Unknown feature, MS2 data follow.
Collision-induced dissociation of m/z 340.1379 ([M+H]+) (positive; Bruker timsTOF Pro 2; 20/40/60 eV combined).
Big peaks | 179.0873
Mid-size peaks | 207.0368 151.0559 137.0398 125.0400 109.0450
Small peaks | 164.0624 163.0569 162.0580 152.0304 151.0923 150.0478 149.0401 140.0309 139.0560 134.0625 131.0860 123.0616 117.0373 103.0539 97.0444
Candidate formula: C17H22FNO3S. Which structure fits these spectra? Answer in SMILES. CC1(C)CC(NC(=O)C2(O)CCSCC2)c2ccc(F)cc2O1.
